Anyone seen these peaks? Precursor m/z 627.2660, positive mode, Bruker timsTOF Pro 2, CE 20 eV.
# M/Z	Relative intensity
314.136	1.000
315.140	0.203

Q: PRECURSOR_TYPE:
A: [2M+H]+
Q: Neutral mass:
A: 313.1290
Q: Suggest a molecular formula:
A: C16H18F3NO2
Q: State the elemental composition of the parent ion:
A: C32H37F6N2O4+
Q: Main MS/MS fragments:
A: 314.136 C16H19F3NO2+
